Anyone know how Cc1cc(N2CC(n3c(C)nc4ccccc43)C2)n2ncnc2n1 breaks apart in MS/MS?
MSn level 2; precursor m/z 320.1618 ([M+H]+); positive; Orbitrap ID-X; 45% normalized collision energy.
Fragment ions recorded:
**+++ (above 30% of base peak)** 159.0915, 188.0930
**++ (5-30%)** 108.0554, 109.0508, 119.0602, 120.0555, 133.0759, 134.0712, 145.0759, 160.0617, 161.0821, 162.0774, 187.0854, 320.1618
**+ (below 5%)** 171.0918, 173.0696
